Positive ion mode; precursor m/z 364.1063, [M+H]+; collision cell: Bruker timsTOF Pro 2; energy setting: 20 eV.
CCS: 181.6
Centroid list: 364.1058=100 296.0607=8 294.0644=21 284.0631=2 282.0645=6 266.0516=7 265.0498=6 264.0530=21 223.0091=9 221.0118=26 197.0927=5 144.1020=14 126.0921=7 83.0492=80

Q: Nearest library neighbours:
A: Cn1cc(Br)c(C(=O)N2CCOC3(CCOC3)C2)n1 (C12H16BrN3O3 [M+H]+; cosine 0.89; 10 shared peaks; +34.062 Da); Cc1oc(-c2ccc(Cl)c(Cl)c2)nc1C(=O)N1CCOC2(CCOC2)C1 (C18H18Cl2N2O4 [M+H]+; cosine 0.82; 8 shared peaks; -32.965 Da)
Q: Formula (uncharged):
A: C17H18ClN3O4
Q: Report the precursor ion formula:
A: C17H19ClN3O4+
Q: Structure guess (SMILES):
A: O=C(c1nn(-c2ccc(Cl)cc2)cc1O)N1CCOC2(CCOC2)C1
